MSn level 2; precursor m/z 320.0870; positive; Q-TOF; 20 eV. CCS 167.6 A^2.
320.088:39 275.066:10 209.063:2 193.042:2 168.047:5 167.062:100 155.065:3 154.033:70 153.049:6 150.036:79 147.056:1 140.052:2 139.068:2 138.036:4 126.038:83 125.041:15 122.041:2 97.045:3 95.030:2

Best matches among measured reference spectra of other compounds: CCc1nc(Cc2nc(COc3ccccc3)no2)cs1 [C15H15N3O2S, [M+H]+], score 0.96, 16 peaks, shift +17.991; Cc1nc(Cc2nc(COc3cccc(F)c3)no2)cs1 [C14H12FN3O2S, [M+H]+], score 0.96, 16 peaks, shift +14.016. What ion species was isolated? [M+H]+. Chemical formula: C15H14FN3O2S. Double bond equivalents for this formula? 10. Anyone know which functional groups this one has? benzene ring, thiazole, aryl fluoride. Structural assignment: CCc1nc(Cc2nc(COc3cccc(F)c3)no2)cs1.
